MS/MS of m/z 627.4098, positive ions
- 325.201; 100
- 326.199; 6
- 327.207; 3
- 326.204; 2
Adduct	[2M+Na]+
Formula	C17H26N4O
Instrument	Bruker timsTOF Pro 2
Collision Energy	20/40 eV combined
Ccs	277.2
